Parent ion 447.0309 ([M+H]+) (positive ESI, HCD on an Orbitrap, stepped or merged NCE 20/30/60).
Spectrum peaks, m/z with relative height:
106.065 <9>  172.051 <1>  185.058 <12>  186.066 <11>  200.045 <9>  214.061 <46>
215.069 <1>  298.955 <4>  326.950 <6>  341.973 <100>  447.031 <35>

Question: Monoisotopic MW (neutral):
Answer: 446.0240
Question: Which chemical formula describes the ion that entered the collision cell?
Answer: C18H16IN4O2+
Question: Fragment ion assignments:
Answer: 341.973 C11H9IN3O2+, 326.950 C10H6IN3O2+, 214.061 C11H8N3O2+, 186.066 C10H8N3O+, 185.058 C10H7N3O+, 106.065 C7H8N+
Question: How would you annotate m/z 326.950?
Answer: C10H6IN3O2+
Question: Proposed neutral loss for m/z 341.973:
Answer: C7H7N
Question: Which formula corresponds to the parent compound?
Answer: C18H15IN4O2
Question: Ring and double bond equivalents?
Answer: 13
Question: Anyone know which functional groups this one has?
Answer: methoxy, benzene ring, pyridine, imidazole
Question: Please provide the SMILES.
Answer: COc1cc2c(cc1I)ncc1[nH]c(=O)n(C(C)c3ccccn3)c12
